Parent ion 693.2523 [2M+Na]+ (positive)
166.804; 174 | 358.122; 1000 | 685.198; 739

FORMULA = C16H21N3O3S
INSTRUMENT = Bruker timsTOF Pro 2
COLLISION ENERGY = 20 eV
CCS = 236.6
